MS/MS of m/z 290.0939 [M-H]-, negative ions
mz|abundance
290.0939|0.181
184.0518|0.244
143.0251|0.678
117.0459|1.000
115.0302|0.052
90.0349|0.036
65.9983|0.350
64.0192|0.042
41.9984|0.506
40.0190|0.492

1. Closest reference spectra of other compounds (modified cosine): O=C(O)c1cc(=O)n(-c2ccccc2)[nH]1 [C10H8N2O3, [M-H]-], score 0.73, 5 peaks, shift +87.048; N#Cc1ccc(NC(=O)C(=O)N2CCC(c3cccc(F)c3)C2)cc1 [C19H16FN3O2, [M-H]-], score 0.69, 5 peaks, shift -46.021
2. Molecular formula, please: C17H13N3O2
3. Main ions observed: 143.0251 C8H3N2O-, 117.0459 C7H5N2-, 65.9983 C3NO-, 41.9984 CNO-, 40.0190 C2H2N-
4. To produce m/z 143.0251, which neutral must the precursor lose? C9H9NO
5. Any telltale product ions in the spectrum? 41.9984 = cyanate
6. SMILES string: N#Cc1cccc(NC(=O)C2=NOC(c3ccccc3)C2)c1
7. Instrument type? Orbitrap ID-X, MSn scans merged into one pseudo-MS2
8. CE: merged NCE 15/20/40/60
